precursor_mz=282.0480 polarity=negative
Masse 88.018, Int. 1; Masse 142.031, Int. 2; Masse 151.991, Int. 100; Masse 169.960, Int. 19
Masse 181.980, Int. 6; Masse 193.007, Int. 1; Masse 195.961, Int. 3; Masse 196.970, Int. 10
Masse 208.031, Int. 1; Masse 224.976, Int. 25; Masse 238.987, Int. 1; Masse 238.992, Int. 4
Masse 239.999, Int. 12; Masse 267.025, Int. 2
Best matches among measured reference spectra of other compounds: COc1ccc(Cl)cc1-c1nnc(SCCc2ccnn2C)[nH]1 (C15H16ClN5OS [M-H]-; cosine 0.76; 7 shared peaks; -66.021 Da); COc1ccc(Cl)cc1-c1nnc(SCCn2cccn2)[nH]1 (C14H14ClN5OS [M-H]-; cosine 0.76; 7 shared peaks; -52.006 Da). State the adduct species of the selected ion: [M-H]-. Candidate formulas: C12H14ClN3OS (+2.4 ppm), C7H9ClF3N7 (-2.6 ppm), C7H14ClF4N3S (+7.0 ppm), C9H9F4N3O3 (-9.6 ppm); 40 CHNOPSFCl formulas within 10 ppm. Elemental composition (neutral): C12H14ClN3OS. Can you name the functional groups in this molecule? methoxy, thioether, benzene ring, aryl chloride. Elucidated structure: CCCSc1nc(-c2cc(Cl)ccc2OC)n[nH]1. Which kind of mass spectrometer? Bruker timsTOF Pro 2. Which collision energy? 40 eV. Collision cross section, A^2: 165.0.
